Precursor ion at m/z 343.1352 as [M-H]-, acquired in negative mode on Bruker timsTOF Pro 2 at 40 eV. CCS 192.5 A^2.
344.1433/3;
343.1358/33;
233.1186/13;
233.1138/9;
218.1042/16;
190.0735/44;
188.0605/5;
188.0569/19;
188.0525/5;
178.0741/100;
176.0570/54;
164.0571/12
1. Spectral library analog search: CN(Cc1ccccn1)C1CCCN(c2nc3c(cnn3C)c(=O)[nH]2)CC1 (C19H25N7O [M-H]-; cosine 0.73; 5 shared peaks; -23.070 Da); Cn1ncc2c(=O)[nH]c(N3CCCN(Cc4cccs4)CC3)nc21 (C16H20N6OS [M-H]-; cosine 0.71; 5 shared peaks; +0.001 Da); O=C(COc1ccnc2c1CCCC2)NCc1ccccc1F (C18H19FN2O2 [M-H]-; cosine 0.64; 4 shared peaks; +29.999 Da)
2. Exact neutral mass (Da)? 344.1419
3. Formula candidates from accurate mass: C16H20N6OS (+1.6 ppm), C17H22F2O5 (-3.1 ppm), C18H20F4O2 (+7.4 ppm); 68 CHNOPSFCl formulas within 10 ppm
4. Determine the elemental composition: C16H20N6OS
5. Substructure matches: tertiary amine, piperazine, thiophene, pyrazole, pyrimidine
6. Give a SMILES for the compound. Cn1ncc2c(=O)[nH]c(N3CCN(CCc4cccs4)CC3)nc21
